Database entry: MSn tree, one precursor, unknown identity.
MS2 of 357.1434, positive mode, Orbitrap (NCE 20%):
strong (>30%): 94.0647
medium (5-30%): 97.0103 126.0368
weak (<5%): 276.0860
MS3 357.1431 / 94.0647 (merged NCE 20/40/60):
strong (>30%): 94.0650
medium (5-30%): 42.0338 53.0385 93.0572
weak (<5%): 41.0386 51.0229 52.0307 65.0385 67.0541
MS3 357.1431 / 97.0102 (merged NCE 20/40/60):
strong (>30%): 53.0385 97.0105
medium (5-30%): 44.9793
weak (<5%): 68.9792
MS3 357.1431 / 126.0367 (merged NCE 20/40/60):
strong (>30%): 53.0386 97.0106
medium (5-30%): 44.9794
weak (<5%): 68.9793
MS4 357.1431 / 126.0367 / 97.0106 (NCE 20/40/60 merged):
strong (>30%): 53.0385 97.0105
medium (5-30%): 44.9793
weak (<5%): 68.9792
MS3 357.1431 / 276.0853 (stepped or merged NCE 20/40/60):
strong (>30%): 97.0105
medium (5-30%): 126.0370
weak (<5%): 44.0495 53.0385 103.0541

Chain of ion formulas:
C20H22FN2OS+, minus C14H14FNOS gives C6H8N+
C20H22FN2OS+, minus C15H17FN2O gives C5H5S+
C20H22FN2OS+, minus C14H14FNO gives C6H8NS+, minus CH3N gives C5H5S+
C20H22FN2OS+, minus C5H7N gives C15H15FNOS+
1. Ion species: [M+H]+
2. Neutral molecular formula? C20H21FN2OS
3. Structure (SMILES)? Cn1cccc1CN(Cc1cccs1)C(=O)CCc1ccccc1F
